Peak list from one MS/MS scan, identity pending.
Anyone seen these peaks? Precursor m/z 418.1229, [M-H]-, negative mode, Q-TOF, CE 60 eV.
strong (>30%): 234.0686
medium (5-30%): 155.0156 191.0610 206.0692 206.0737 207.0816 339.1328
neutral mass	419.1304
precursor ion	C23H20N3O3S-
fragments	234.0686 C14H8N3O-; 207.0816 C15H11O-; 206.0737 C13H8N3-; 191.0610 C13H7N2-; 155.0156 C7H7O2S-
formula	C23H21N3O3S
rdbe	15
groups	amide; benzene ring; imidazole
smiles	CCc1ccc(S(C)(=O)=O)cc1C(=O)Nc1ccc(-c2nc3ccccc3[nH]2)cc1
